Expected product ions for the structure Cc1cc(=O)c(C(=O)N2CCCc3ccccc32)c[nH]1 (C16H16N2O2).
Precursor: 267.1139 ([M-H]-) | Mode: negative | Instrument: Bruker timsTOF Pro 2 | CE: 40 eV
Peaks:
132.0818	100	C9H10N-
128.0493	41	C9H6N-
130.0665	36	C9H8N-
107.0376	32	C6H5NO-
249.1038	13	C16H13N2O-
108.0457	7	C6H6NO-
267.1131	4	C16H15N2O2-
222.0809	4	C14H10N2O-
CCS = 163.8
